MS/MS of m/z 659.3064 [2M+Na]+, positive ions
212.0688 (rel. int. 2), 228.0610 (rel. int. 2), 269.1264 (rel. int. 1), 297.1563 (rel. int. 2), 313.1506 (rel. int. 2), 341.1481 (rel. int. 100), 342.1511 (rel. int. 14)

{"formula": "C17H22N2O4", "smiles": "O=C(O)C1c2ccccc2OCCN1CC(=O)N1CCCCC1", "instrument": "Bruker timsTOF Pro 2", "collision_energy": "40 eV", "ccs": "255.6"}
